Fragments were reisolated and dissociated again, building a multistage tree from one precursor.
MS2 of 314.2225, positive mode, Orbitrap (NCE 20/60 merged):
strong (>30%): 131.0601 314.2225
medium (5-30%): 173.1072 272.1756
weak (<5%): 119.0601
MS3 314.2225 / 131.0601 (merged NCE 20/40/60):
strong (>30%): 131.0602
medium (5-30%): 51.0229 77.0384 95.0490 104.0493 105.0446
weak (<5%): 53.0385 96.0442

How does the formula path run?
C19H28N3O+, minus C11H21NO gives C8H7N2+
1. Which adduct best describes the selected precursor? [M+H]+
2. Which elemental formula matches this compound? C19H27N3O
3. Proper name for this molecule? 3-CYCLOPENTYL-N-[(1-PROPYL-1H-1,3-BENZODIAZOL-5-YL)METHYL]PROPANAMIDE
4. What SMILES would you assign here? CCCn1cnc2cc(CNC(=O)CCC3CCCC3)ccc21
